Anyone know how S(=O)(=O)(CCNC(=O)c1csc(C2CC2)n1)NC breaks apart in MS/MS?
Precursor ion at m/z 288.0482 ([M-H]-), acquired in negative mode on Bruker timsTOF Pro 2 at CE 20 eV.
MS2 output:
63.9632,37[O2S-] 64.9704,30[HO2S-] 93.0018,161[C2H5O2S-] 93.9976,999[CH4NO2S-] 108.0125,77[C2H6NO2S-] 120.0118,230[C3H6NO2S-] 167.0270,60[C7H7N2OS-] 288.0476,429[C10H14N3O3S2-]
